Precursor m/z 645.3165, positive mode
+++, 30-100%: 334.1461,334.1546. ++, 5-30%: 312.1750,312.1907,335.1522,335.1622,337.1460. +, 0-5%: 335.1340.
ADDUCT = [2M+Na]+
NEUTRAL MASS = 311.1634
FORMULA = C18H21N3O2
PRECURSOR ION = C36H42N6NaO4+
RDBE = 10
INSTRUMENT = Bruker timsTOF Pro 2
COLLISION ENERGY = 20 eV
CCS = 249.6
